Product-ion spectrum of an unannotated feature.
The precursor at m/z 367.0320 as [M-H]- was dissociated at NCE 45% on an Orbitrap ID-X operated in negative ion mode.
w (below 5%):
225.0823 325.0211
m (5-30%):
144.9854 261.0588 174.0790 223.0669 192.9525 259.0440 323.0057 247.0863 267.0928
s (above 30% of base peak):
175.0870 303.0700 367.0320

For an [M-H]- ion, the uncharged species has mass 367.0320 + 1.0073 = 368.0393 Da.
Accurate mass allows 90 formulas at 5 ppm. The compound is C16H14ClFN2O3S (-1.3 ppm, 10 rings plus double bonds).
Peak-by-peak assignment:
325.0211 C14H11ClFN2O2S-, loss of ketene (C2H2O)
323.0057 C14H9ClFN2O2S-, loss of C2H4O
175.0870 C10H11N2O-, loss of C6H2ClFO2S
174.0790 C10H10N2O-, loss of C6H3ClFO2S
These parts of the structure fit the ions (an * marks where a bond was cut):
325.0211 *N1Cc2ccc(NS(=O)(=O)c3cc(F)cc(Cl)c3)cc2C1
323.0057 *N1Cc2ccc(NS(=O)(=O)c3cc(F)cc(Cl)c3)cc2C1
175.0870 *Nc1ccc2c(c1)CN(C(C)=O)C2
174.0790 *Nc1ccc2c(c1)CN(C(C)=O)C2
In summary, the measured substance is c1c(F)cc(S(=O)(=O)Nc2ccc3c(c2)CN(C(C)=O)C3)cc1Cl, of composition C16H14ClFN2O3S.
